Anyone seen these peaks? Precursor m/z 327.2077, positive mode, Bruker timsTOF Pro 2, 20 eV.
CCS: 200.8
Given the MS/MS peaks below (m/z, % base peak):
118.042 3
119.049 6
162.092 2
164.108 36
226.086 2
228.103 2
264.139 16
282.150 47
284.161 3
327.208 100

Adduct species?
[M+H]+
MolecularFormula:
C20H26N2O2
Identify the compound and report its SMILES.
CN(C)Cc1ccc(C(=O)Nc2cc(C(C)(C)C)ccc2O)cc1
What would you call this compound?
N-(5-tert-butyl-2-hydroxyphenyl)-4-[(dimethylamino)methyl]benzamide
